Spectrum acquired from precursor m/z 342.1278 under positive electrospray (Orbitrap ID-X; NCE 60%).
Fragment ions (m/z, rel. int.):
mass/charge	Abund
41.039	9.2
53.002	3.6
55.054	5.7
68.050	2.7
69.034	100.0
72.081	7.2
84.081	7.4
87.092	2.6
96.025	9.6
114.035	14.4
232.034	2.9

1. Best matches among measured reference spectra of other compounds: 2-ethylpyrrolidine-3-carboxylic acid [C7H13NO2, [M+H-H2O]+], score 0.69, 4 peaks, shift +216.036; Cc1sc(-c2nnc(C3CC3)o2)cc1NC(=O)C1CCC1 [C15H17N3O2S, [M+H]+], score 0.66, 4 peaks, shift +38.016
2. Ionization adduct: [M+H]+
3. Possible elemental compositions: C15H20FN3O3S (-1.2 ppm), C10H21ClFN7OS (+1.3 ppm), C15H23ClF3NS (+3.9 ppm); 30 CHNOPSFCl formulas within 5 ppm
4. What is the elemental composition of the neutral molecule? C15H20FN3O3S
5. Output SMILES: C1CN(C(=O)C2CC2)CC(C)(C)N1S(=O)(=O)c1cncc(F)c1
